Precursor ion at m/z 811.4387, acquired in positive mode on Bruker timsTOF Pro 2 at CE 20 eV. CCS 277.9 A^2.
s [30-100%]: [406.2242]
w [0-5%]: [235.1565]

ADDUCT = [2M+H]+
FORMULA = C23H27N5O2
RDBE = 13
GROUPS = amide, benzene ring, indole, piperidine
NAME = 5-(azetidin-1-yl)-2-[1-(4,6-dimethyl-1H-indole-2-carbonyl)piperidin-3-yl]-2,3-dihydropyridazin-3-one
SMILES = Cc1cc(C)c2cc(C(=O)N3CCCC(n4ncc(N5CCC5)cc4=O)C3)[nH]c2c1
